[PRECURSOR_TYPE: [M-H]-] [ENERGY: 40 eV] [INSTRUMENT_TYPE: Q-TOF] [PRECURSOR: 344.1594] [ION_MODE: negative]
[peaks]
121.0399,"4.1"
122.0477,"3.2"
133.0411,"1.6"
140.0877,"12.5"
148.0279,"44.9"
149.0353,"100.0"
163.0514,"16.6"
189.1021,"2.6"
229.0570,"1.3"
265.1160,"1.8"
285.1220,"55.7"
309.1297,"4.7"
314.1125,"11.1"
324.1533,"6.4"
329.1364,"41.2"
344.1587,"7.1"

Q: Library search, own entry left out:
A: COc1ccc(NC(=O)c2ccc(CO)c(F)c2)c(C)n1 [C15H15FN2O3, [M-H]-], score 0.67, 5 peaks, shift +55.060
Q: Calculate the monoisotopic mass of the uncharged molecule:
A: 345.1664
Q: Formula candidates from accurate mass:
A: C11H28FN5O2S2 (-0.5 ppm), C16H22F3N3O2 (+0.8 ppm), C19H24FN3S (-2.4 ppm); 46 CHNOPSFCl formulas within 10 ppm
Q: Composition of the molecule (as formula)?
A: C16H22F3N3O2
Q: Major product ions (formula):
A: 285.1220 C14H16F3N2O-; 149.0353 C7H5N2O2-; 148.0279 C7H4N2O2-
Q: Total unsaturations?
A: 6
Q: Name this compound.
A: N-(6-methoxy-2-methylpyridin-3-yl)-3,3-dimethyl-4-(trifluoromethyl)piperidine-1-carboxamide
Q: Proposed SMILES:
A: COc1ccc(NC(=O)N2CCC(C(F)(F)F)C(C)(C)C2)c(C)n1
